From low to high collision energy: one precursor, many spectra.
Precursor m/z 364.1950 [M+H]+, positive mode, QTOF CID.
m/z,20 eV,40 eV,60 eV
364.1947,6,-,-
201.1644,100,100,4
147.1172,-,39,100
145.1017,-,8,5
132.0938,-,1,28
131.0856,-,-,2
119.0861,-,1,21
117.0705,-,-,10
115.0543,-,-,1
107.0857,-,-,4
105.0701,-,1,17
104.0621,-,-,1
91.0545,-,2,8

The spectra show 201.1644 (C15H21+) as the strongest signal at low energy, with 147.1172 (C11H15+) taking its place at high energy.
formula	C20H29NO3S
smiles	CC(C)(C)c1ccc(C2(C(=O)NC3CCS(=O)(=O)C3)CCCC2)cc1
